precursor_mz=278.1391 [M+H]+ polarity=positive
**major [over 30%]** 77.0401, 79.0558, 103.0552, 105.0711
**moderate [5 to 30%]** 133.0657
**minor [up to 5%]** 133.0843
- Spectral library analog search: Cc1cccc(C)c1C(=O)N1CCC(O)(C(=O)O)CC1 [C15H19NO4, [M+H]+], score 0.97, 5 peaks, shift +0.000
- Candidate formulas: C8H19N7O2S (-1.0 ppm), C15H19NO4 (+1.5 ppm), C12H20FNO5 (-2.6 ppm); 15 CHNOPSFCl formulas within 10 ppm
- What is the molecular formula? C15H19NO4
- Can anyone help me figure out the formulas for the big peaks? 133.0657 C9H9O+, 105.0711 C8H9+, 103.0552 C8H7+, 77.0401 C6H5+
- Count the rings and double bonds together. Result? 7
- SMILES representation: Cc1ccc(C)c(C(=O)N2CCOC(CC(=O)O)C2)c1
- MS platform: Bruker timsTOF Pro 2
- Which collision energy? 60 eV
- CCS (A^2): 162.6
